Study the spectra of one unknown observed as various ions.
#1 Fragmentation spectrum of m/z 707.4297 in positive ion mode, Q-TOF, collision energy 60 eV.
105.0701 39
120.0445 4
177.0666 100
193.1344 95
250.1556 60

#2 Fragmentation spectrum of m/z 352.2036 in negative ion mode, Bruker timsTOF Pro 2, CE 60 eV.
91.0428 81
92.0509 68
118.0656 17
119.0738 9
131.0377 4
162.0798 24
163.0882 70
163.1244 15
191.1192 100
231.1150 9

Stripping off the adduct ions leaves 353.2112 from 707.4297 as [2M+H]+; 353.2109 from 352.2036 as [M-H]-.
formula: C21H27N3O2
fragments: from the [2M+H]+ precursor, 250.1556 C13H20N3O2+; 193.1344 C11H17N2O+; 177.0666 C9H9N2O2+; 120.0445 C7H6NO+; 105.0701 C8H9+
name: N,N-diethyl-3-{2-[(1-phenylethyl)amino]acetamido}benzamide
smiles: C(C)N(CC)C(=O)c1cccc(NC(=O)CNC(C)c2ccccc2)c1
